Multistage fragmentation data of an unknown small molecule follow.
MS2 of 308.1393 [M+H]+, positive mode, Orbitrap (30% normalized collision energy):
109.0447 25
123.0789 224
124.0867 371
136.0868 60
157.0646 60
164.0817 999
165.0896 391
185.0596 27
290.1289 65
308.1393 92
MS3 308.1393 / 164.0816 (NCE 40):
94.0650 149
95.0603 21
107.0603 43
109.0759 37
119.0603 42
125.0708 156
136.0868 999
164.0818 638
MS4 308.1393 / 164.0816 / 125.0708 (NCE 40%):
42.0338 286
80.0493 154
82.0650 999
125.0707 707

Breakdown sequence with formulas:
C18H18N3O2+, minus C10H8O gives C8H10N3O+, minus C2HN gives C6H9N2O+
- What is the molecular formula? C18H17N3O2
- Predicted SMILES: Cc1cc(C)nc(NC(=O)COc2ccc3ccccc3c2)n1
- Which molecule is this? N-(4,6-dimethyl-2-pyrimidinyl)-2-(2-naphthyloxy)acetamide
